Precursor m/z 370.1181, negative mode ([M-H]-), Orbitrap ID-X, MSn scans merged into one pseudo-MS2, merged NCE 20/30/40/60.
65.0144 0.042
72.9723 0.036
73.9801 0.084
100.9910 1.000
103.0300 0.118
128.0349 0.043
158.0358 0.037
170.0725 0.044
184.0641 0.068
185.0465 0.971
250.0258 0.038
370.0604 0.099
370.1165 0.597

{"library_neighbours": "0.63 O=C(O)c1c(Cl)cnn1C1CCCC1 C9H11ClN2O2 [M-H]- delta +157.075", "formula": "C17H18ClN7O", "rdbe": "12", "class": "Carboxylic acids and derivatives / Carboxylic acid derivatives", "groups": "amide; secondary amine; pyridine; piperidine; pyrazole; aryl chloride", "smiles": "n1(C2CCNCC2)cc(Cl)c(C(=O)Nc2cn[nH]c2-c2ccccn2)n1"}
